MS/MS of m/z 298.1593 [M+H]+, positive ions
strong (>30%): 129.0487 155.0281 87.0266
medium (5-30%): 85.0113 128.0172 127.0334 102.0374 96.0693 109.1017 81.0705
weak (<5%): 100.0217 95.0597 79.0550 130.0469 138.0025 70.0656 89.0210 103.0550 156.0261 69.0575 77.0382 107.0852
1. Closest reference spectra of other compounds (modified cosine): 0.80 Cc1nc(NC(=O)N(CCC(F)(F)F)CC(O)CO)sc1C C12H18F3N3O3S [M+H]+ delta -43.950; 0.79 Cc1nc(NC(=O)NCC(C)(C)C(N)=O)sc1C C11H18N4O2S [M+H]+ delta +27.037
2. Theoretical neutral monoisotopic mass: 297.1511
3. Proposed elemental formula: C14H23N3O2S
4. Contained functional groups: alcohol, urea, thiazole
5. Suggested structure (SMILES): Cc1nc(NC(=O)NCC2(CCO)CCCC2)sc1C
6. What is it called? 3-(4,5-dimethyl-1,3-thiazol-2-yl)-1-{[1-(2-hydroxyethyl)cyclopentyl]methyl}urea
7. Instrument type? Bruker timsTOF Pro 2
8. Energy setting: 60 eV
9. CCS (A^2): 172.5
